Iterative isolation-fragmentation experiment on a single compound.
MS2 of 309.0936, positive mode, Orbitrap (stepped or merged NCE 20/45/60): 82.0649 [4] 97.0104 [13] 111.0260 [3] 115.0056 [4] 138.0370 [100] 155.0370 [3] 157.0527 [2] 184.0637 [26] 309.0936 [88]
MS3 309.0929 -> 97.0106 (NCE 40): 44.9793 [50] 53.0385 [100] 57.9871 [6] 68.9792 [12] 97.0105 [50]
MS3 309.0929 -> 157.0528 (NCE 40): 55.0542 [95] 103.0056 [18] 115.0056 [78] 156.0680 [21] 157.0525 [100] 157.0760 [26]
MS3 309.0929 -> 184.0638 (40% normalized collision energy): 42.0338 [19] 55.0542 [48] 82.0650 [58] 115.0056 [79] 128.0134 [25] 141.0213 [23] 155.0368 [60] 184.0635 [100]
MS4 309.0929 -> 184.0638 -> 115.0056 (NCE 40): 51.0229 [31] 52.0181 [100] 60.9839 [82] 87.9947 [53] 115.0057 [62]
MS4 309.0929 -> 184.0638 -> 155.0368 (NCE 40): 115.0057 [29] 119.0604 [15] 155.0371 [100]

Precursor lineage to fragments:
C14H18ClN4S+ -(C7H8N2S)-> C7H10ClN2+
C14H18ClN4S+ -(C6H7NS)-> C8H11ClN3+ -(C4H7N)-> C4H4ClN2+
C14H18ClN4S+ -(C6H7NS)-> C8H11ClN3+ -(CH3N)-> C7H8ClN2+
Which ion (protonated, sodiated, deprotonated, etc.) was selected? [M+H]+. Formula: C14H17ClN4S. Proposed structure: Clc1cnn(CC2CN(Cc3nc4c(s3)CCC4)C2)c1.
